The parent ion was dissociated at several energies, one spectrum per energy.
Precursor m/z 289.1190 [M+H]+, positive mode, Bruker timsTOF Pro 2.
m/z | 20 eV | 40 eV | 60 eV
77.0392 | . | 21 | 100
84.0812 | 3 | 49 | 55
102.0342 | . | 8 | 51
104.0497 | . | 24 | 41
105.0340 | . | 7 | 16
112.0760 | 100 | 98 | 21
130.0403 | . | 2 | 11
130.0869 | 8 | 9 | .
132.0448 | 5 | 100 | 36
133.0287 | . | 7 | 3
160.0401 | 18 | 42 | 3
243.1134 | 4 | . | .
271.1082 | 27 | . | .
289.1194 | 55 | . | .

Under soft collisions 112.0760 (C6H10NO+) leads; under hard collisions 77.0392 (C6H5+) leads.
FORMULA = C15H16N2O4
SMILES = O=C(O)C1CCCN(C(=O)Cc2noc3ccccc23)C1
